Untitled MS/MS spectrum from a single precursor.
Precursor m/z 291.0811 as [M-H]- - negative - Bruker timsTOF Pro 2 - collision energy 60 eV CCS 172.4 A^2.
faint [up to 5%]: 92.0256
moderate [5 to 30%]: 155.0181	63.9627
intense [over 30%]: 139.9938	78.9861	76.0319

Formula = C14H16N2O3S
Smiles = Cn1cccc1CNC(=O)c1ccc(S(C)(=O)=O)cc1
